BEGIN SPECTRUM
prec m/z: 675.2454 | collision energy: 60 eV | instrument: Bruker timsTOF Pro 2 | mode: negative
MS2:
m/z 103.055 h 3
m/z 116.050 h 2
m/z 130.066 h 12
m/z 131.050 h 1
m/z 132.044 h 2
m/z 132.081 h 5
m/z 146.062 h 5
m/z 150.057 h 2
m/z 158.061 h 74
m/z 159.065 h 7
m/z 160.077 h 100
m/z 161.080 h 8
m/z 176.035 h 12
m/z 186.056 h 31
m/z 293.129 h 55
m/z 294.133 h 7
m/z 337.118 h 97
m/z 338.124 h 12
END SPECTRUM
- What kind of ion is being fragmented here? [2M-H]-
- Which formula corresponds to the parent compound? C19H18N2O4
- What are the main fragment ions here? 337.118 C19H17N2O4-, 160.077 C10H10NO-, 158.061 C10H8NO-
- Which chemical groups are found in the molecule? carboxylic acid, amide, lactam, benzene ring
- Assigned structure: OC(=O)c1cccc(CNC(=O)C2CC(=O)N(C)c3ccccc32)c1
